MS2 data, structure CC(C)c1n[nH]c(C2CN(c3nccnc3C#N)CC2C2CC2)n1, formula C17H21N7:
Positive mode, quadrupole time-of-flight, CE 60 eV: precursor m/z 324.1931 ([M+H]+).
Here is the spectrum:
176.119,999  162.103,717  144.056,676  150.104,662  79.029,652  133.051,526  171.067,516  135.079,499  125.095,490  108.056,459  138.103,452  134.072,447  96.056,405  188.119,405  112.087,380  122.072,378  97.064,321  123.079,310  117.046,301  110.072,276
Collision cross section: 177.3
